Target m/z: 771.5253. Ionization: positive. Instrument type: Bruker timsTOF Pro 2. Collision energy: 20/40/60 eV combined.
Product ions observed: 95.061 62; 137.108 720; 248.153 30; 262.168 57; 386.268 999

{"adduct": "[2M+H]+", "neutral_mass": "385.2590", "formula": "C20H31N7O", "fragments": "386.268 C20H32N7O+; 262.168 C13H20N5O+; 248.153 C12H18N5O+; 137.108 C8H13N2+; 95.061 C5H7N2+", "smiles": "n1(C(C)C)cc(CNC2CCN(c3nc(C(=O)NC)nc(C)c3C)C2)c(C)n1"}
